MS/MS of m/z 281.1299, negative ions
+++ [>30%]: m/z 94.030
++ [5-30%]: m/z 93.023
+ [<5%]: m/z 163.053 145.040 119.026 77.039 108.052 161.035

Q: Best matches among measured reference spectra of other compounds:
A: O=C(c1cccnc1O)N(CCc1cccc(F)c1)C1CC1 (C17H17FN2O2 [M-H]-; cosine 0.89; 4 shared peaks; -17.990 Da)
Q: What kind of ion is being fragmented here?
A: [M-H]-
Q: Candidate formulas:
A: C17H18N2O2 (+1.2 ppm), C11H24Cl2N4 (-2.2 ppm), C15H23O3P (-4.6 ppm), C10H23FN4S2 (+8.4 ppm), C11H23ClN2O4 (+9.0 ppm); 24 CHNOPSFCl formulas within 10 ppm
Q: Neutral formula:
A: C17H18N2O2
Q: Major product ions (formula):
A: 145.040 C8H5N2O-, 94.030 C5H4NO-, 93.023 C5H3NO-
Q: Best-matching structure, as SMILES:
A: O=C(c1cccnc1O)N1CCC(c2ccccc2)CC1
Q: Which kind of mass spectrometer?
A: Bruker timsTOF Pro 2
Q: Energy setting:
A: 60 eV
Q: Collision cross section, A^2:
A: 172.6
